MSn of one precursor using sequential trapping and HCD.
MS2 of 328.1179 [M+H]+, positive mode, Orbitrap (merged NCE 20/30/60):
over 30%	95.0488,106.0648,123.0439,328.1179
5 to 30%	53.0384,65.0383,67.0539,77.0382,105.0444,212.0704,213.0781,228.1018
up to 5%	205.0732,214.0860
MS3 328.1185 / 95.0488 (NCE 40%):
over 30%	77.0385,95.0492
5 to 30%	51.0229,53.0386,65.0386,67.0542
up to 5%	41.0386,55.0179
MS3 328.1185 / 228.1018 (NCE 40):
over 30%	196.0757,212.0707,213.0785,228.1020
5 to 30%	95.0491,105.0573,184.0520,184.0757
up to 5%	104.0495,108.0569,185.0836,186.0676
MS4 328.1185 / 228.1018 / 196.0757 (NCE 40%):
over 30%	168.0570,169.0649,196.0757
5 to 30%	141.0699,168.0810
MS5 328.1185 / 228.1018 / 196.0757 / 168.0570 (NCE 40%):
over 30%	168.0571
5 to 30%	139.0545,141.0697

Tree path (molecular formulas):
C18H18NO5+, minus C12H11NO4 gives C6H7O+
C18H18NO5+, minus C4H4O3 gives C14H14NO2+, minus CH4O gives C13H10NO+, minus CH2N gives C12H8O+
formula	C18H17NO5
class	Benzenoids > Benzene and substituted derivatives > Diphenylethers
smiles	COc1ccccc1Oc1ccc(N2CC(C(=O)O)CC2=O)cc1
